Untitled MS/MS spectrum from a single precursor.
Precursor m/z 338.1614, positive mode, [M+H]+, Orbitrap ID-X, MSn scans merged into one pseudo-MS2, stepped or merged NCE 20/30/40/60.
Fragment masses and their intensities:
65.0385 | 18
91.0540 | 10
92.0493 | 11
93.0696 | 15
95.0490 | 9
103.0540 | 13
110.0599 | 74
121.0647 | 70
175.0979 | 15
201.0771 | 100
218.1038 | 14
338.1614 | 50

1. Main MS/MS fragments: 218.1038 C10H12N5O+, 201.0771 C10H9N4O+, 175.0979 C9H11N4+, 121.0647 C8H9O+, 103.0540 C8H7+, 93.0696 C7H9+, 92.0493 C6H6N+, 65.0385 C5H5+
2. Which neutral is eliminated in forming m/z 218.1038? C8H8O
3. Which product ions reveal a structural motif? 91.0540 = benzyl/tropylium
4. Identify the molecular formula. C18H19N5O2
5. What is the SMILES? O=C(NCCc1ccc(O)cc1)Nc1ccn(Cc2ccccn2)n1
